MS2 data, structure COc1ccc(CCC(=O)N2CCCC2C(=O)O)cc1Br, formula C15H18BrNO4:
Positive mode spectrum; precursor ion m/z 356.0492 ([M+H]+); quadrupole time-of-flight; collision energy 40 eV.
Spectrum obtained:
Tall (above 30% of base peak)	198.9753
Medium (5-30%)	116.0696 212.9921
Collision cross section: 168.5
